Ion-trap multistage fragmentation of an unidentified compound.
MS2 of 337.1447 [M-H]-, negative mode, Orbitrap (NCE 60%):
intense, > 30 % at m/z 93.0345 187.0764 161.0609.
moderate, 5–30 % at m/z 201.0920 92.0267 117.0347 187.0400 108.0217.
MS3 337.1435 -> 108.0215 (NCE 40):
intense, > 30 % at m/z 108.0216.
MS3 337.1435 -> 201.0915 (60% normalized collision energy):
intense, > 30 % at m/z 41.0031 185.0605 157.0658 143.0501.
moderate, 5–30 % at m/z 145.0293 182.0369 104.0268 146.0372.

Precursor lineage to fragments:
C21H21O4- -(C15H17O2)-> C6H4O2-
C21H21O4- -(C8H8O2)-> C13H13O2-
{"formula": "C21H22O4", "class": "Linear 1,3-diarylpropanoids / Chalcones and dihydrochalcones", "smiles": "C(=Cc1cc(C(C)(C)C=C)c(O)cc1O)C(=O)c1ccc(OC)cc1"}
